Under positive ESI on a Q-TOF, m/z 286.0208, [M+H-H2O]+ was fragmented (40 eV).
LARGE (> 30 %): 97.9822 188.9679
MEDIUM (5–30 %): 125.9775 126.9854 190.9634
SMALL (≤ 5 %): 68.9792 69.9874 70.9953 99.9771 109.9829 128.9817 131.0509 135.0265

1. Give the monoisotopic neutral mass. 303.0235
2. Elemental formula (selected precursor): C11H12NO4S2+
3. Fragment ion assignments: 188.9679 C6H5O3S2+
4. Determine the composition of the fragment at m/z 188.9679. C6H5O3S2+
5. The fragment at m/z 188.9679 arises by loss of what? C5H7NO
6. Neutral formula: C11H13NO5S2
7. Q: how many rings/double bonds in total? 6
8. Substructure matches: carboxylic acid, amide, thiophene
9. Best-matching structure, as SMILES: CS(=O)(=O)c1ccc(C(=O)NCC2(C(=O)O)CC2)s1
